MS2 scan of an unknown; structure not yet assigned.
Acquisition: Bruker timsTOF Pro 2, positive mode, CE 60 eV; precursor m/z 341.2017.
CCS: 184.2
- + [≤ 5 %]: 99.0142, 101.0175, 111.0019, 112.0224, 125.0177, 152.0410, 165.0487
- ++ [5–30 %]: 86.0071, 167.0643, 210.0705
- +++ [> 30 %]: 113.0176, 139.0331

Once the [M+H]+ adduct is accounted for, M = 341.2017 - 1.0073 = 340.1944 Da.
32 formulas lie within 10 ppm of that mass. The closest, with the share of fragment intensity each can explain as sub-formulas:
C16H28N4O2S +3.3 ppm, 100%
C15H30ClFN2O3 +4.5 ppm, 93%
C21H28N2S -8.5 ppm, 95%
Second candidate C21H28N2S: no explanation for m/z 210.0705. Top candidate C16H28N4O2S: C9H12N3OS+.
Looks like C16H28N4O2S is the answer: fragments fit, +3.3 ppm, RDBE 5.
Which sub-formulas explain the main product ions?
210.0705 C9H12N3OS+, loss of C7H17NO
167.0643 C8H11N2S+, loss of C8H18N2O2
139.0331 C6H7N2S+, loss of C10H22N2O2
113.0176 C4H5N2S+, loss of C12H24N2O2
112.0224 C5H6NS+, loss of C11H23N3O2
111.0019 C4H3N2S+, loss of C12H26N2O2
86.0071 C3H4NS+, loss of C13H25N3O2
Correct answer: COC(CNC(=O)NC1CCN(c2nccs2)CC1)C(C)(C)C with formula C16H28N4O2S
